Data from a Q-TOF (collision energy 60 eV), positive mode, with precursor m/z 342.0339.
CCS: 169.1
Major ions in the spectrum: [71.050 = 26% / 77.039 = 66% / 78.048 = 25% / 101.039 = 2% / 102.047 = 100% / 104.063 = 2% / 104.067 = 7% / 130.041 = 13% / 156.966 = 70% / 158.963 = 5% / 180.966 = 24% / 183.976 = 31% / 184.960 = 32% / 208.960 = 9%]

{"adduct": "[M+H]+", "formula": "C14H16BrNO4", "smiles": "O=C(O)CC(NC(=O)C1CCCO1)c1cccc(Br)c1"}
